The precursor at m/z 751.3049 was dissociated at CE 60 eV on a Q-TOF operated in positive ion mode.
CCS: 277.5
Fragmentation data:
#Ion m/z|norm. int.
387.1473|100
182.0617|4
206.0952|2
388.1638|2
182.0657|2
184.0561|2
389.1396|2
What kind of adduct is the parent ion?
[2M+Na]+
Composition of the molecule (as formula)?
C17H24N4O3S
Propose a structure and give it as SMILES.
COC1CC(c2nnc(C)o2)N(C(=O)c2sc(CC(C)C)nc2C)C1
